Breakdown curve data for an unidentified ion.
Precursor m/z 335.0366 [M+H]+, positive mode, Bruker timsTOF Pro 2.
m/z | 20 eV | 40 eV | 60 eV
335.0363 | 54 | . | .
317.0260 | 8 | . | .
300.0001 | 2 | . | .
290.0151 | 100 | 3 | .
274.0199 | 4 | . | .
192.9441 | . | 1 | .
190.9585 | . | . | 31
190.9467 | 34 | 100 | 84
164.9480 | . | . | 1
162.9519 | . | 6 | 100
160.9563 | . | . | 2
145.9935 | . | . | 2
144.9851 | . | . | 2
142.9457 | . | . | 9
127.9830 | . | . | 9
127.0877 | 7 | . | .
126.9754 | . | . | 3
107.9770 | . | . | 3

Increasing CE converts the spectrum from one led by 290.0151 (C12H11Cl2FNO2+) to one led by 162.9519 (C6H2Cl2F+).
Fragments: 290.0151 C12H11Cl2FNO2+; 190.9467 C7H2Cl2FO+; 162.9519 C6H2Cl2F+
Formula: C13H13Cl2FN2O3
Smiles: NC(=O)C1(O)CCCN(C(=O)c2cc(F)c(Cl)cc2Cl)C1
